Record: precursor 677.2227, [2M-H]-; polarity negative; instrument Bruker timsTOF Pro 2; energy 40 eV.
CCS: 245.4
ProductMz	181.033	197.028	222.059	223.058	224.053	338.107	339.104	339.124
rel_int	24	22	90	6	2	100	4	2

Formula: C16H21NO5S
Fragments: 338.107 C16H20NO5S-; 222.059 C11H12NO2S-; 181.033 C9H9O2S-
Groups: carboxylic acid; sulfonamide; benzene ring; morpholine
Smiles: CC1(C)CN(S(=O)(=O)c2ccc(C3CC3)cc2)C(C(=O)O)CO1
